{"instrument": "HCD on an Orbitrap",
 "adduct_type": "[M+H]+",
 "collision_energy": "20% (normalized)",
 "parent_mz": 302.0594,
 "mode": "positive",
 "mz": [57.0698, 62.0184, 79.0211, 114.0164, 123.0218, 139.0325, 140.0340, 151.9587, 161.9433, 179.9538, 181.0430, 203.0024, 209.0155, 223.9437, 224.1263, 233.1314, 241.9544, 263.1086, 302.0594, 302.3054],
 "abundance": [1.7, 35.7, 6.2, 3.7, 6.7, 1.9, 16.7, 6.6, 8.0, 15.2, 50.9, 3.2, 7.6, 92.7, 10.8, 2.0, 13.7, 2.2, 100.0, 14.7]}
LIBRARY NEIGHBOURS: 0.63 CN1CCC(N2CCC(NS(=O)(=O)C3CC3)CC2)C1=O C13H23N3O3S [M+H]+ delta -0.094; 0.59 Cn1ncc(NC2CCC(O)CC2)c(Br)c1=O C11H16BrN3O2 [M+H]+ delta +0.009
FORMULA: C14H11N3O3S
